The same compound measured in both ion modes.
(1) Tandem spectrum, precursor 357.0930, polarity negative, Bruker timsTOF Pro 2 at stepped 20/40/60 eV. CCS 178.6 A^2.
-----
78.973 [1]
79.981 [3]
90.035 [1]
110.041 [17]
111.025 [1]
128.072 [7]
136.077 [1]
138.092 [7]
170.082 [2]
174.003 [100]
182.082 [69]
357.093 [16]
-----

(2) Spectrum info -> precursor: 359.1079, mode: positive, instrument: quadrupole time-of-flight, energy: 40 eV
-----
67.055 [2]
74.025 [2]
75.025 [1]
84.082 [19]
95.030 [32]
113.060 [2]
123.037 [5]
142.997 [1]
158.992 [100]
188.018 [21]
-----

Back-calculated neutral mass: 358.1003 from 357.0930 as [M-H]-; 358.1006 from 359.1079 as [M+H]+.
Neutral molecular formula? C15H19FN2O5S. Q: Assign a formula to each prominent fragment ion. from the [M-H]- precursor, 182.082 C9H12NO3-, 174.003 C6H5FNO2S-, 138.092 C8H12NO-, 128.072 C6H10NO2-, 79.981 H2NO2S-. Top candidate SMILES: C(C1CC1)C(NC(=O)CCNS(=O)(=O)c1ccc(F)cc1)C(=O)O. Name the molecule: 3-cyclopropyl-2-[3-(4-fluorobenzenesulfonamido)propanamido]propanoic acid.
